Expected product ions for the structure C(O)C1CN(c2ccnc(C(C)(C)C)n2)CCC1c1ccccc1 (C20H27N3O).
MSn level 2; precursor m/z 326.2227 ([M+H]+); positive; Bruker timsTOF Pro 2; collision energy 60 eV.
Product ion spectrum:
big peaks (above 30% of base peak): 296.1761 [C18H22N3O+],310.1921 [C19H24N3O+]
mid-size peaks (5-30%): 70.0294 [C3H4NO+],91.0549 [C7H7+],115.0554 [C9H7+],117.0706 [C9H9+],121.0771 [C7H9N2+],134.0721 [C7H8N3+],136.0881 [C7H10N3+],148.0879 [C8H10N3+],150.1034 [C8H12N3+],162.1034 [C9H12N3+],164.1194 [C9H14N3+],176.1198 [C10H14N3+],188.1186 [C11H14N3+],326.2226 [C20H28N3O+]
Ion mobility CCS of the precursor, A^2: 184.4
